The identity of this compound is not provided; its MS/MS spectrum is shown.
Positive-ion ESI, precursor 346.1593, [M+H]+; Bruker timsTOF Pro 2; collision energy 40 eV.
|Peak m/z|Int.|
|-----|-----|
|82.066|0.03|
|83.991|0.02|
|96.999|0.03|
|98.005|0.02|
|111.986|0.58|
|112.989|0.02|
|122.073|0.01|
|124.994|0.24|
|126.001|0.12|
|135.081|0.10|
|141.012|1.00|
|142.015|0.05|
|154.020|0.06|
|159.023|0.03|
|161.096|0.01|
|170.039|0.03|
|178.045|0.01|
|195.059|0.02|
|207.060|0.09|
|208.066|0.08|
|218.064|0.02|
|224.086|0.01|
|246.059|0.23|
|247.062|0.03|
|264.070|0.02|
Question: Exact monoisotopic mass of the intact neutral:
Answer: 345.1511
Question: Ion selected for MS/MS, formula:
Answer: C18H24N3O2S+
Question: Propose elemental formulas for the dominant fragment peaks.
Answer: 141.012 C5H5N2OS+, 135.081 C9H11O+, 126.001 C5H4NOS+, 124.994 C5H3NOS+, 111.986 C4H2NOS+
Question: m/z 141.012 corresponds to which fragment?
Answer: C5H5N2OS+
Question: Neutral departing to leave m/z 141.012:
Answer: C13H19NO
Question: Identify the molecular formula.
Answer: C18H23N3O2S
Question: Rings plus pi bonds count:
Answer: 9
Question: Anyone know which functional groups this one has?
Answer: amide; primary amine; benzene ring; piperidine; thiazole
Question: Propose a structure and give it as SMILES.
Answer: Cc1cccc(C)c1OC1CCN(C(=O)c2csc(CN)n2)CC1
